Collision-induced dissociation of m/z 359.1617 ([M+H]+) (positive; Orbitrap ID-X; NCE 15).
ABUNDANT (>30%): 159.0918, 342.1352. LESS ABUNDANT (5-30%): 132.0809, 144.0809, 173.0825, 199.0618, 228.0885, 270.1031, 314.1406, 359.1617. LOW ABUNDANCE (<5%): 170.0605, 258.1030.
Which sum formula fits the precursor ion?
C20H19N6O+
Assigned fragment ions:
342.1352 C20H16N5O+; 199.0618 C10H7N4O+; 159.0918 C10H11N2+; 144.0809 C10H10N+; 132.0809 C9H10N+
Determine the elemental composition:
C20H18N6O
SMILES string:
NC(Cc1c[nH]c2ccccc12)C(=O)NN=Cc1ccc2nccnc2c1
Molecule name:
Rhosin
